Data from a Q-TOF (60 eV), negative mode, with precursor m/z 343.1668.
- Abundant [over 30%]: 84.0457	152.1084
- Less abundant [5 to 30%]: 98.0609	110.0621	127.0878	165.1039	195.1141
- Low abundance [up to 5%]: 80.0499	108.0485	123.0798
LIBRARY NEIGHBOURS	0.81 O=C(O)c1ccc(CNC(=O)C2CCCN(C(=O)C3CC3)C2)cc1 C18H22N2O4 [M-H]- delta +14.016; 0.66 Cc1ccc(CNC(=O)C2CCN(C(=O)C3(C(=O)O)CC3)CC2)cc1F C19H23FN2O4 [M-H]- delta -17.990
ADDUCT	[M-H]-
CANDIDATE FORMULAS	C19H24N2O4 (+1.4 ppm), C15H31F2O2PS (-2.8 ppm), C13H26F2N2O6 (-5.3 ppm), C10H29N6O3PS (-5.4 ppm), C19H24F4O (-6.5 ppm); 52 CHNOPSFCl formulas within 10 ppm
FORMULA	C19H24N2O4
FRAGMENTS	195.1141 C10H15N2O2-; 165.1039 C9H13N2O-; 152.1084 C9H14NO-; 127.0878 C6H11N2O-; 110.0621 C6H8NO-; 98.0609 C5H8NO-; 84.0457 C4H6NO-; 80.0499 C5H6N-
SMILES	O=C(NCC(C(=O)O)c1ccccc1)C1CCCN(C(=O)C2CC2)C1
